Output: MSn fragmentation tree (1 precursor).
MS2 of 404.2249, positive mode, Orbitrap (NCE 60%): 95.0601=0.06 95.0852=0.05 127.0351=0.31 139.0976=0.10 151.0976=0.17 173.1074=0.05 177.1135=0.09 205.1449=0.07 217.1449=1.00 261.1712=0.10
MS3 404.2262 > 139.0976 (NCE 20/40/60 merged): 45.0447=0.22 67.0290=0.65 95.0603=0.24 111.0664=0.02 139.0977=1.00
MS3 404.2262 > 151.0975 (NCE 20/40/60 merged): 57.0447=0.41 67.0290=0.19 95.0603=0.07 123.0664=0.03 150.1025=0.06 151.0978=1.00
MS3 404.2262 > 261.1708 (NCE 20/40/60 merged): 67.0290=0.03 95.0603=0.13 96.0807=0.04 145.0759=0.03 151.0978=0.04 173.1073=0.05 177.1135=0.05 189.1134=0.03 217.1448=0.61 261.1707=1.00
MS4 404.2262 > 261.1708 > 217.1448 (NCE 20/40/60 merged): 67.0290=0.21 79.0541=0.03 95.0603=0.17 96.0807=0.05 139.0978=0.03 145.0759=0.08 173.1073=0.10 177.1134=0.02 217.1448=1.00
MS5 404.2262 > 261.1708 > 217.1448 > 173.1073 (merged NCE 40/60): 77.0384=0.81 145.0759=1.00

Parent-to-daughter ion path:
C21H28F2N5O+ -(C15H17F2NO)-> C6H11N4+
C21H28F2N5O+ -(C14H17F2NO)-> C7H11N4+
C21H28F2N5O+ -(C7H7F2N)-> C14H21N4O+ -(C2H4O)-> C12H17N4+ -(CH4N2)-> C11H13N2+
1. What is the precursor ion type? [M+H]+
2. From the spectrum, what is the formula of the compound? C21H27F2N5O
3. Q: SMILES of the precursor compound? CCNc1cc(N2CCCC(CCC(=O)NCc3cc(F)cc(F)c3)C2)ncn1
